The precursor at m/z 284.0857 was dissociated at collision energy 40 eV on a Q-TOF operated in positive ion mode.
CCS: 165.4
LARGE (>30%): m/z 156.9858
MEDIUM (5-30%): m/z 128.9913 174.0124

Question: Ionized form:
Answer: [M+H-H2O]+
Question: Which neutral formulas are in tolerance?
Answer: C23H11N (-0.5 ppm), C9H14F3N3O5 (+1.4 ppm), C14H17ClFNO3 (+3.0 ppm), C10H10F3N7O (-3.0 ppm); 45 CHNOPSFCl formulas within 10 ppm
Question: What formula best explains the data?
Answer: C14H17ClFNO3
Question: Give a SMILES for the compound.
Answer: CCC(CC)(CNC(=O)c1cc(Cl)ccc1F)C(=O)O
Question: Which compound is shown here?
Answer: 2-{[(5-chloro-2-fluorophenyl)formamido]methyl}-2-ethylbutanoic acid
